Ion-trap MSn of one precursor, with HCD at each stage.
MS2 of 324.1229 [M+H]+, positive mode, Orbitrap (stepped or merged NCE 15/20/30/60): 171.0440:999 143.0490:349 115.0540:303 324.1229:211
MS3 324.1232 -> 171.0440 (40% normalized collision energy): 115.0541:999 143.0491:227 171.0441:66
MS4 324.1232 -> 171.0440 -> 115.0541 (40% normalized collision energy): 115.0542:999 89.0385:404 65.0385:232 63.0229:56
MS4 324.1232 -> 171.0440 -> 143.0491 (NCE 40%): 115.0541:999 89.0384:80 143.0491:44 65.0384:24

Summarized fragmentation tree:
C19H18NO4+ -(C8H11NO2)-> C11H7O2+ -(C2O2)-> C9H7+
C19H18NO4+ -(C8H11NO2)-> C11H7O2+ -(CO)-> C10H7O+
1. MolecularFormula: C19H17NO4
2. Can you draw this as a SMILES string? COc1ccc(NC(=O)C2=Cc3ccccc3OC=C2)c(OC)c1
